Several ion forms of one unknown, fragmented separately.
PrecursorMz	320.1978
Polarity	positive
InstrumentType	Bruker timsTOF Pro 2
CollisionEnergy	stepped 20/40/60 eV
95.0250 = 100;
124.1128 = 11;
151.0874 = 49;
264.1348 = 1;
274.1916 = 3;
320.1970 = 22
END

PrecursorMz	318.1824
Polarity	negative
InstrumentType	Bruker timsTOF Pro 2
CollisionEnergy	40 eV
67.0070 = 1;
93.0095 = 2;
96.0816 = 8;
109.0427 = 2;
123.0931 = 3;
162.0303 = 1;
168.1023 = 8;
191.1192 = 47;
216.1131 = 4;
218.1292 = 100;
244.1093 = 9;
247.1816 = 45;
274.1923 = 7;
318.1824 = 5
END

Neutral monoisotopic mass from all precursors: 319.1905 from 320.1978 as [M+H]+; 319.1897 from 318.1824 as [M-H]-.
FORMULA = C17H25N3O3
FRAGMENTS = from the [M+H]+ precursor, 151.0874 C8H11N2O+; 124.1128 C8H14N+; 95.0250 C4H3N2O+
SMILES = CC(C)(C)n1cc(C(=O)N2C(C(=O)O)CC3CCCCC32)cn1
NAME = 1-(1-tert-butyl-1H-pyrazole-4-carbonyl)-octahydro-1H-indole-2-carboxylic acid
